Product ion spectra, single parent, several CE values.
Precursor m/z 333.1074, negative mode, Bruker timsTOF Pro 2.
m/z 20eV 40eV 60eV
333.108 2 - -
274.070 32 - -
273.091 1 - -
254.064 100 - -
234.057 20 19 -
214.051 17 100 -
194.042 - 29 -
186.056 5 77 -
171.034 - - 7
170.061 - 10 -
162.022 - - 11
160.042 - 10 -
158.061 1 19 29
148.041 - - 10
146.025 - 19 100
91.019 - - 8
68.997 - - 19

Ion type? [M-H]-. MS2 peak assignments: 274.070 C12H11F3NO3-, 234.057 C12H9FNO3-, 194.042 C10H6F2NO-, 186.056 C11H8NO2-, 158.061 C10H8NO-, 68.997 C3HO2-. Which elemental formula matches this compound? C14H17F3N2O4. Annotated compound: 2-{3-hydroxy-1-[5-methyl-2-(trifluoromethyl)furan-3-carbonyl]piperidin-3-yl}acetamide. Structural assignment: Cc1cc(C(=O)N2CCCC(O)(CC(N)=O)C2)c(C(F)(F)F)o1.
